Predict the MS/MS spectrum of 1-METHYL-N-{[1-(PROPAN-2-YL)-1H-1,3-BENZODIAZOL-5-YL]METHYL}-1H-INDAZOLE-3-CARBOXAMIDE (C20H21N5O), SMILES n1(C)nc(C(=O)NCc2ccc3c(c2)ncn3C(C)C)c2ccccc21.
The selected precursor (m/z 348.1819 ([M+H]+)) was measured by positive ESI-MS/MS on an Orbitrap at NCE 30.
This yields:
mz,intensity,formula
131.0603,12,C8H7N2+
161.1073,8,C10H13N2+
173.1075,100,C11H13N2+
348.1815,5,C20H22N5O+
